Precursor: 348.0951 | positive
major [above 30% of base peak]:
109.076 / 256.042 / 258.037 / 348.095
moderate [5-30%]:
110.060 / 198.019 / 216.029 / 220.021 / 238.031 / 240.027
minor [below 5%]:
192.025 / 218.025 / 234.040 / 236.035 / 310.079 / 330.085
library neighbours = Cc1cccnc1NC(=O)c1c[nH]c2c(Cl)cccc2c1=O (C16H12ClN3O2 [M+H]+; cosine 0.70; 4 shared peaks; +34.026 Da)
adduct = [M+H]+
neutral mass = 347.0882
formula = C17H12F3N3O2
fragments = 240.027 C11H5F3NO2+; 220.021 C11H4F2NO2+; 192.025 C10H4F2NO+; 109.076 C6H9N2+
smiles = C(=O)(Nc1cc(C)ccn1)c1c[nH]c2c(C(F)(F)F)cccc2c1=O
instrument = Orbitrap ID-X
collision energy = merged NCE 15/20/45/60
